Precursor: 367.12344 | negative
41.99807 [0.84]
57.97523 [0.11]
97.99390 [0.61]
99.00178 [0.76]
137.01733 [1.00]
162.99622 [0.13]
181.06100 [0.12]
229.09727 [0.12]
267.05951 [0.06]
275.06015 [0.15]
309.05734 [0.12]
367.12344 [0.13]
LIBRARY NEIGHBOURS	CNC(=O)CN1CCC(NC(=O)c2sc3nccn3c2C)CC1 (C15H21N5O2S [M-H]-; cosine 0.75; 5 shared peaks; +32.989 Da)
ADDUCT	[M-H]-
FORMULA	C19H20N4O2S
PRECURSOR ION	C19H19N4O2S-
FRAGMENTS	275.06015 C12H11N4O2S-; 137.01733 C6H5N2S-; 41.99807 CNO-
NEUTRAL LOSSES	C7H8 (toluene) to 275.06015
DIAGNOSTIC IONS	41.99807 = cyanate
SMILES	O=C1NCCCN(C(=O)Cc2csc3nccn23)C1Cc1ccccc1
INSTRUMENT	Orbitrap ID-X
COLLISION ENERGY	NCE 30%
